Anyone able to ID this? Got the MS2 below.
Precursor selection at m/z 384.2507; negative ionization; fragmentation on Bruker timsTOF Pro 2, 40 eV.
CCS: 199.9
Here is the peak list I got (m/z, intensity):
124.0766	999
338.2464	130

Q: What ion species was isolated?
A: [M+HCOO]-
Q: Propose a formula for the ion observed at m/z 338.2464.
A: C18H32N3O3-
Q: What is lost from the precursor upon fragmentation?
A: CH2O2 (formic acid from the adduct) to 338.2464
Q: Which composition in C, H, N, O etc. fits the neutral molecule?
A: C18H33N3O3
Q: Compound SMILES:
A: CCCC1CN(C(=O)NC2CCCC(C(=O)NC(C)C)C2)CCO1
